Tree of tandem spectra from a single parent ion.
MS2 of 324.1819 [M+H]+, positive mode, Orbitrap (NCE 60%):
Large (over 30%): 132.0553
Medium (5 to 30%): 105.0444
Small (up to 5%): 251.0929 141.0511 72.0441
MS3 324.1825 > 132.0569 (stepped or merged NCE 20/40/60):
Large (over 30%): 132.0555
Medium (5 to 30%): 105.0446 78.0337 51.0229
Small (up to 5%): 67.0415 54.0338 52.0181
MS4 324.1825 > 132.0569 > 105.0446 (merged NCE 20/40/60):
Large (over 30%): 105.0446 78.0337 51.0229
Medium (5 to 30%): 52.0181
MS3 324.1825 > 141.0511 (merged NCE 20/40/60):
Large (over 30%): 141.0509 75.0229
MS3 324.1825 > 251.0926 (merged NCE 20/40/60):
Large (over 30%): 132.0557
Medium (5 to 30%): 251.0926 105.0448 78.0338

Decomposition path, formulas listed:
C18H22N5O+ -(C9H14N5)-> C9H8O+
C18H22N5O+ -(C4H11N)-> C14H11N4O+
What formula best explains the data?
C18H21N5O
Structure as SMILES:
CCN(CC)C(=O)c1ccc(NCc2cnc3ccnn3c2)cc1
